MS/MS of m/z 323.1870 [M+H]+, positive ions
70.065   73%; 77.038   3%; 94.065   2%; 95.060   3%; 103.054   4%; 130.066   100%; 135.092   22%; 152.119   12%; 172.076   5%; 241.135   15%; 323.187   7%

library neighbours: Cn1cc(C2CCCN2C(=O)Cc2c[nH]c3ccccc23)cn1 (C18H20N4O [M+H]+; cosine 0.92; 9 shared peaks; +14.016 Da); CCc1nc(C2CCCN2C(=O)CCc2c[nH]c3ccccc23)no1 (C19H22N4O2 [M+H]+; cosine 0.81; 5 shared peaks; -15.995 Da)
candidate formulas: C16H31FOS2 (-1.0 ppm), C19H22N4O (+1.1 ppm), C15H28ClFN2O2 (-8.1 ppm); 25 CHNOPSFCl formulas within 10 ppm
formula: C19H22N4O
smiles: Cn1cc(C2CCCN2C(=O)CCc2c[nH]c3ccccc23)cn1
name: 3-(1H-indol-3-yl)-1-[2-(1-methyl-1H-pyrazol-4-yl)pyrrolidin-1-yl]propan-1-one
instrument: Bruker timsTOF Pro 2
collision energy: stepped 20/40/60 eV
ccs: 167.3
